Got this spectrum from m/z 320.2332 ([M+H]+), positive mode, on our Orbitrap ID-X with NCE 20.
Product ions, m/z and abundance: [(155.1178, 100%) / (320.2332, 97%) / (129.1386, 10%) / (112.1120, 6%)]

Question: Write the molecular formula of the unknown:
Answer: C18H29N3O2
Question: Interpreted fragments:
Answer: 155.1178 C8H15N2O+; 129.1386 C7H17N2+; 112.1120 C7H14N+
Question: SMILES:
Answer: CCCCOc1ccc(NC(=O)NCC2CCN(C)CC2)cc1
